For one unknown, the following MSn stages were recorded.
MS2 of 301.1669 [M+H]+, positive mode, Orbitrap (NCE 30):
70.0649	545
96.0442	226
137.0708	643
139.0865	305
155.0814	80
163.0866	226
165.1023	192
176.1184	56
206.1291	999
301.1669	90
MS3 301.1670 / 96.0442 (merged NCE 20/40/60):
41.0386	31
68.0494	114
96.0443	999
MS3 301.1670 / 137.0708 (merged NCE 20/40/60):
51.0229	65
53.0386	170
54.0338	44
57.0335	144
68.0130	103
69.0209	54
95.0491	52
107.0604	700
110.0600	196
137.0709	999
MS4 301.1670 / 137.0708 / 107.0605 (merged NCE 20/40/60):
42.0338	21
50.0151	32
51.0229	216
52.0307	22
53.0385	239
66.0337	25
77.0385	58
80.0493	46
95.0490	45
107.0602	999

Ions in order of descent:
C16H21N4O2+, minus C11H15N3O gives C5H6NO+
C16H21N4O2+, minus C9H12N2O gives C7H9N2O+, minus CH2O gives C6H7N2+
formula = C16H20N4O2
smiles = c1cncc(OC2CCN(Cc3n[nH]c4c3COCC4)C2)c1
